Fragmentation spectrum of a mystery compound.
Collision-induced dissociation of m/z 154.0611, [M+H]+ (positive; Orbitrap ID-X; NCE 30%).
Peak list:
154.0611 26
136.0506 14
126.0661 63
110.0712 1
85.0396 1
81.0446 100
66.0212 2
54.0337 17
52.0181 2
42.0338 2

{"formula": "C6H7N3O2", "smiles": "c1nc(C(=O)O)cnc1NC"}
